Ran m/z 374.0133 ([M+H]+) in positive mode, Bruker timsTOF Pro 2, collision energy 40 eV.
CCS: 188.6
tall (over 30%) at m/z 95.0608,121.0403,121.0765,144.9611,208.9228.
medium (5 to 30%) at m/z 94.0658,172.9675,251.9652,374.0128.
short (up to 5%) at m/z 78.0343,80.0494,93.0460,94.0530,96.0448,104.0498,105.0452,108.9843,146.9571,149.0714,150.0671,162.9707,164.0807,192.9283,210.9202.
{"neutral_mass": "373.0055", "precursor_ion": "C14H14Cl2N3O3S+", "fragments": "208.9228 C6H3Cl2O2S+, 144.9611 C6H3Cl2+, 121.0765 C7H9N2+", "formula": "C14H13Cl2N3O3S", "rdbe": "9", "smiles": "CC(NS(=O)(=O)c1ccc(Cl)c(Cl)c1)C(=O)Nc1cccnc1"}
